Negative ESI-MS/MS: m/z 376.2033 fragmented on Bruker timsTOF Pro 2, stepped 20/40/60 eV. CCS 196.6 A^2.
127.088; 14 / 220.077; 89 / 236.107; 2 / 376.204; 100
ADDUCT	[M-H]-
FORMULA	C23H27N3O2
RDBE	12
SMILES	COc1ccc(C(CNC(=O)C2CCN(C)C2)c2c[nH]c3ccccc23)cc1
